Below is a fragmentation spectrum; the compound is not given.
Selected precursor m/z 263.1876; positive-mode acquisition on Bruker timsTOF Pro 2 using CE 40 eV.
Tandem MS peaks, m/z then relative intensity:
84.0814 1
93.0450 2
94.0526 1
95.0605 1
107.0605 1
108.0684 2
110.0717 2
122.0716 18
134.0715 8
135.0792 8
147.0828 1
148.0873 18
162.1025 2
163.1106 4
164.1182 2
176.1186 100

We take [M+H]+, so the intact neutral weighs 263.1876 - 1.0073 = 262.1803 Da.
Candidates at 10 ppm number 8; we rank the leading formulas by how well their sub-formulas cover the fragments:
C14H22N4O +3.7 ppm, 99%
C12H27N2O2P -2.6 ppm, 88%
C13H27ClN2O -3.3 ppm, 88%
C7H19FN10 +9.6 ppm, 82%
With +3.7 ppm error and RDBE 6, C14H22N4O fits the fragments better than the alternatives.
Going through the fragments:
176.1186 C10H14N3+, loss of morpholine (C4H9NO)
148.0873 C8H10N3+, loss of C6H13NO
135.0792 C9H11O+, loss of C5H12N4
134.0715 C7H8N3+, loss of C7H15NO
122.0716 C6H8N3+, loss of C8H15NO
Fragments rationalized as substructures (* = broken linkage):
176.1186 *CC1CCCN1c1cc(C)ncn1
134.0715 *CCN(*)c1cc(C)ncn1
122.0716 *CN(*)c1cc(C)ncn1
The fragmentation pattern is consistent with Cc1cc(N2CCCC2CN2CCOCC2)ncn1, formula C14H22N4O.
